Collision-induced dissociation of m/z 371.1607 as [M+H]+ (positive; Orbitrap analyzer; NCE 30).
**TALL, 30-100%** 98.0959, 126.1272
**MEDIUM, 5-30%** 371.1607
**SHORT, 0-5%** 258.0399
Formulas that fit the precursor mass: C26H20F2 (+0.3 ppm), C21H26N2S2 (-0.9 ppm), C11H24FN6O5P (+1.2 ppm), C10H23FN8O4S (-3.4 ppm); 39 CHNOPSFCl formulas within 5 ppm. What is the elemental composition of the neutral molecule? C21H26N2S2. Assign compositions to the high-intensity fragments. 258.0399 C14H12NS2+, 126.1272 C8H16N+, 98.0959 C6H12N+. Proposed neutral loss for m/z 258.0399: C7H15N. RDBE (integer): 10. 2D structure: c1ccc2c(c1)Sc1ccc(SC)cc1N2CCC1CCCCN1C.
